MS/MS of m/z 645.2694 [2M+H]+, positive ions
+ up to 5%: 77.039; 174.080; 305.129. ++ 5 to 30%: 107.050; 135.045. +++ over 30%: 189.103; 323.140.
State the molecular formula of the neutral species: C19H18N2O3. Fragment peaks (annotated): 323.140 C19H19N2O3+, 305.129 C19H17N2O2+, 189.103 C11H13N2O+, 135.045 C8H7O2+, 107.050 C7H7O+. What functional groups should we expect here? amide; phenol; benzene ring. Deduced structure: Cc1coc(-c2ccc(C)c(NC(=O)Cc3ccccc3O)c2)n1. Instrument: Bruker timsTOF Pro 2. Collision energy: 60 eV. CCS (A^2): 237.0.
